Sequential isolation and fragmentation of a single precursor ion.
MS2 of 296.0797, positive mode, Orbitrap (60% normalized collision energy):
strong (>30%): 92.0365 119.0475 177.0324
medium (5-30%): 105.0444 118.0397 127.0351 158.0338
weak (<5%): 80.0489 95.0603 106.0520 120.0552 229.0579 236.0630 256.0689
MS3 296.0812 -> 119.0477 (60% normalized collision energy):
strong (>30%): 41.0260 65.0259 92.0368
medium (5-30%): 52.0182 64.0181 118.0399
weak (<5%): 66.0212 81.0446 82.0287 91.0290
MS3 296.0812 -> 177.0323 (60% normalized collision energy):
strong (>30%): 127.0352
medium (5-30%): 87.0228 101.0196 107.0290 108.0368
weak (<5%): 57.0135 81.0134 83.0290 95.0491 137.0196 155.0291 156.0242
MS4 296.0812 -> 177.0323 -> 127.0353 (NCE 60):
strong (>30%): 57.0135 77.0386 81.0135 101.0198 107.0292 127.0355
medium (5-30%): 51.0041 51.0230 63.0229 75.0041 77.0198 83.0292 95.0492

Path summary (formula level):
C14H10F4N3+ -(C8H5F4)-> C6H5N3+
C14H10F4N3+ -(C6H5N3)-> C8H5F4+ -(CF2)-> C7H5F2+
Which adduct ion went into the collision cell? [M+H]+
Formula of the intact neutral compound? C14H9F4N3
Identify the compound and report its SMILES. N(Cc1cc(F)cc(C(F)(F)F)c1)c1ccc(C#N)nc1
